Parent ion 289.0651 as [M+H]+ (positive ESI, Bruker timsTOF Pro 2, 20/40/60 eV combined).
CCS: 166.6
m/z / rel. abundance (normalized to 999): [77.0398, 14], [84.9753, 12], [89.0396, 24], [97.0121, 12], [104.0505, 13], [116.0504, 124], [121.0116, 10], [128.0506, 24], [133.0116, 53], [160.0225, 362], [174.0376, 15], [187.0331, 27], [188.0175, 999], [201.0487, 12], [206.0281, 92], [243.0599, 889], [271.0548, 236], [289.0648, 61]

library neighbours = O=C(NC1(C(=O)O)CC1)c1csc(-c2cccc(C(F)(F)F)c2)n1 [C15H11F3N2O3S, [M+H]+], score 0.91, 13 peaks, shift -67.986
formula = C14H12N2O3S
fragments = 271.0548 C14H11N2O2S+; 243.0599 C13H11N2OS+; 188.0175 C10H6NOS+; 160.0225 C9H6NS+
smiles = O=C(NC1(C(=O)O)CC1)c1csc(-c2ccccc2)n1
